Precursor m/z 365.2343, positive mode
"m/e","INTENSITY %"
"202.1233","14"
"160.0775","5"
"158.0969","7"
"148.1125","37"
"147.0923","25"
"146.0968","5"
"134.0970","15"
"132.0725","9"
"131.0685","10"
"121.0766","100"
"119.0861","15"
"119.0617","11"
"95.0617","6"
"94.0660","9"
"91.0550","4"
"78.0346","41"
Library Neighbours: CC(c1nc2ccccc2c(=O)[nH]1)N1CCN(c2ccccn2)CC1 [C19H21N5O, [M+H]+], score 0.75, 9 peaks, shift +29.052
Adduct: [M+H]+
Candidate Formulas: C9H27F3N10O2 (-0.1 ppm), C22H28N4O (+2.0 ppm), C15H25FN10 (+6.2 ppm), C18H34ClFN2O2 (-6.2 ppm); 29 CHNOPSFCl formulas within 10 ppm
Formula: C22H28N4O
Fragments: 148.1125 C10H14N+; 121.0766 C7H9N2+; 78.0346 C5H4N+
Rdbe: 11
Smiles: Cc1cc(C)c(N2CCC(N3CCN(c4ccccn4)CC3)C2=O)c(C)c1
Name: 3-[4-(pyridin-2-yl)piperazin-1-yl]-1-(2,4,6-trimethylphenyl)pyrrolidin-2-one
Instrument: Bruker timsTOF Pro 2
Collision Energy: 60 eV
Ccs: 189.4
